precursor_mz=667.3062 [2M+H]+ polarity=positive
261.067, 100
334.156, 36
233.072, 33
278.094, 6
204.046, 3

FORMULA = C17H20FN3O3
FRAGMENTS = 334.156 C17H21FN3O3+; 278.094 C13H13FN3O3+; 261.067 C13H10FN2O3+; 233.072 C12H10FN2O2+; 204.046 C11H7FNO2+
SMILES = Cc1cc(F)cc2c(=O)c(C(=O)NCC(=O)NC(C)(C)C)c[nH]c12
INSTRUMENT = Bruker timsTOF Pro 2
COLLISION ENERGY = 40 eV
CCS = 246.6
